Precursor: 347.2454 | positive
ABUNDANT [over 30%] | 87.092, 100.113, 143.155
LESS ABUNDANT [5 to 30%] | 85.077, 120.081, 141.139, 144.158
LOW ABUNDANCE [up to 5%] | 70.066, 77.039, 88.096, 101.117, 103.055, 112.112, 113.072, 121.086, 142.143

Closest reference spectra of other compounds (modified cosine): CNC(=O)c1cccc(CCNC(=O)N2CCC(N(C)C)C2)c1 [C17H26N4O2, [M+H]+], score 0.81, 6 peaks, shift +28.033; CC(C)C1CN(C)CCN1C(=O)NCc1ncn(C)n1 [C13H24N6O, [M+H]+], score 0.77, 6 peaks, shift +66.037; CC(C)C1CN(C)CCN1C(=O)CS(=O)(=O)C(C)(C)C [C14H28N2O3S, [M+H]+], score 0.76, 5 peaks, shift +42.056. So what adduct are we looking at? [M+H]+. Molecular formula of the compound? C19H30N4O2. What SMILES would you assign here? CC(=O)Nc1ccc(CCNC(=O)N2CCN(CC(C)C)CC2)cc1. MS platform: Bruker timsTOF Pro 2. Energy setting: 60 eV. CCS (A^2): 177.8.
